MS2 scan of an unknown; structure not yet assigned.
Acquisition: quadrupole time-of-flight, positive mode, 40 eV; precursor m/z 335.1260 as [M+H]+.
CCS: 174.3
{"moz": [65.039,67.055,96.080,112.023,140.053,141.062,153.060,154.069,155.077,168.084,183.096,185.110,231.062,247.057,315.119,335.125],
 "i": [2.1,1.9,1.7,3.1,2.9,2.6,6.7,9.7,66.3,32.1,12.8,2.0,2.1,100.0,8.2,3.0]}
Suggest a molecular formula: C14H23FN2O2S2. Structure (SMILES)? CC(C)(C)c1csc(CCNS(=O)(=O)CC2(F)CCC2)n1.
